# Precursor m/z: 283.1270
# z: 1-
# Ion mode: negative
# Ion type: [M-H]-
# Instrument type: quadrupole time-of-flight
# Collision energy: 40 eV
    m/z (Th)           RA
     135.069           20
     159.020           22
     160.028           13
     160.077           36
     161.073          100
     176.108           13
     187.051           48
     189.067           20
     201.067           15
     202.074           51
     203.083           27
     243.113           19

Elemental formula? C14H18F2N2O2
Does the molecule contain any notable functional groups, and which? amide; pyridine
Write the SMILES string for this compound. CC(C)c1cc(C(=O)N(CC(F)F)C2CC2)cc(O)n1
